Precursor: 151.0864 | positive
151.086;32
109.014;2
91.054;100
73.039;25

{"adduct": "[M+H]+", "candidate_formulas": "C8H10N2O (-1.3 ppm)", "formula": "C8H10N2O", "class": "Benzenoids > Benzene and substituted derivatives", "name": "Benzylurea", "smiles": "NC(=O)NCc1ccccc1", "instrument": "Orbitrap ID-X", "collision_energy": "NCE 15%"}
